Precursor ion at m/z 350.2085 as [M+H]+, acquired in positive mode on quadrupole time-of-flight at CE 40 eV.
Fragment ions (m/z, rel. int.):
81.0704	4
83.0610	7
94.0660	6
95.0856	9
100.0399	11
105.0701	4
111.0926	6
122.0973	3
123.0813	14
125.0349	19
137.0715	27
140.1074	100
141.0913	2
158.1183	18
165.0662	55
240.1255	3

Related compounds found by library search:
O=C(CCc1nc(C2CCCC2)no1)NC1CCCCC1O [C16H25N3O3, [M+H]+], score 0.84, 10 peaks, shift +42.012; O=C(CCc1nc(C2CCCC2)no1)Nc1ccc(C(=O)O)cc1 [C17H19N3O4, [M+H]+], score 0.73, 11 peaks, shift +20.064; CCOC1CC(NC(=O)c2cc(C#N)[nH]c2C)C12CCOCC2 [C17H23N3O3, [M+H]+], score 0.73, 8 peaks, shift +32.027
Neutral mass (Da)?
349.2002
What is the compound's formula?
C18H27N3O4
Major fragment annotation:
165.0662 C8H9N2O2+, 158.1183 C8H16NO2+, 140.1074 C8H14NO+, 137.0715 C7H9N2O+, 125.0349 C5H5N2O2+, 123.0813 C8H11O+, 100.0399 C4H6NO2+, 95.0856 C7H11+
Which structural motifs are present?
carboxylic acid, amide, piperidine
Proposed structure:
C(Cc1nc(C2CCCC2)no1)C(=O)N1CCCCC1CCC(=O)O
